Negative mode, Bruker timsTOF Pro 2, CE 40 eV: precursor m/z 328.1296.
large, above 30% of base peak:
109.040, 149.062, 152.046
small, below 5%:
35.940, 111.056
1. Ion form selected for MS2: [M-H]-
2. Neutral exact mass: 329.1376
3. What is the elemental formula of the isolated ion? C17H18N3O4-
4. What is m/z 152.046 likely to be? C6H6N3O2-
5. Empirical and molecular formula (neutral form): C17H19N3O4
6. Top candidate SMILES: CC(NC(=O)c1ccc(=O)n(C)n1)C(Cc1ccccc1)C(=O)O
